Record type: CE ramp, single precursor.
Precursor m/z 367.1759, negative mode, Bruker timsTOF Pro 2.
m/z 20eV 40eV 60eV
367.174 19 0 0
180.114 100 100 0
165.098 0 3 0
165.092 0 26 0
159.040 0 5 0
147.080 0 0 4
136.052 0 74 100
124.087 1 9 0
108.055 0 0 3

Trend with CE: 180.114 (C9H14N3O-) dominant early, 136.052 (C6H6N3O-) dominant late.
Adduct: [M-H]-
Formula: C18H23F3N4O
Smiles: c1cc(CN(C)C(C)C(=O)Nc2c(C)nn(C)c2C)ccc1C(F)(F)F
Name: 2-[methyl({[4-(trifluoromethyl)phenyl]methyl})amino]-N-(1,3,5-trimethyl-1H-pyrazol-4-yl)propanamide
